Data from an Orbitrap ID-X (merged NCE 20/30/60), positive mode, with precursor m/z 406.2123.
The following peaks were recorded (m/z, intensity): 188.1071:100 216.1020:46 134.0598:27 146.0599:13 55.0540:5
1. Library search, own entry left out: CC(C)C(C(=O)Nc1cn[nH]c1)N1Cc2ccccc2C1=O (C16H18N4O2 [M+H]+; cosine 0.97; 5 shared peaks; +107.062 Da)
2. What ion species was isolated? [M+H]+
3. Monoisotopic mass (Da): 405.2052
4. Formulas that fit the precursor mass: C24H27N3O3 (-0.5 ppm), C12H30F2N7O4P (-3.6 ppm), C13H30ClF2N7O3 (-4.1 ppm), C17H32FN5OS2 (+4.4 ppm), C21H34ClF2NS (-4.5 ppm); 37 CHNOPSFCl formulas within 5 ppm
5. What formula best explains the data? C24H27N3O3
6. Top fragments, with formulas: 216.1020 C13H14NO2+; 188.1071 C12H14NO+; 134.0598 C8H8NO+
7. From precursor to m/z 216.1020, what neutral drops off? C11H14N2O
8. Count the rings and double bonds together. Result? 13
9. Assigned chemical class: Carboxylic acids and derivatives
10. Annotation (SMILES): COc1ccc2[nH]cc(CCNC(=O)C(C(C)C)N3Cc4ccccc4C3=O)c2c1
11. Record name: EiM08-27874
